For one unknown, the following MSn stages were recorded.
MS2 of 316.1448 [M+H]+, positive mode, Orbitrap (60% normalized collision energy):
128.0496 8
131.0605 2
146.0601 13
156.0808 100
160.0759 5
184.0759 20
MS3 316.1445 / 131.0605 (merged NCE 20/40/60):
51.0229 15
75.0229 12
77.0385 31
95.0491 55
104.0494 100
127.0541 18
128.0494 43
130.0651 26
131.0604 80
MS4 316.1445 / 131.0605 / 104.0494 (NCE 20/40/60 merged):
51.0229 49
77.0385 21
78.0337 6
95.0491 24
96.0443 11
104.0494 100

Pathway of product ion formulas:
C20H18N3O+, minus C12H11NO gives C8H7N2+, minus CHN gives C7H6N+
What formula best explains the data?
C20H17N3O
Write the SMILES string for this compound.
O=C(CCc1ccc2ccccc2n1)Nc1cccc2cc[nH]c12
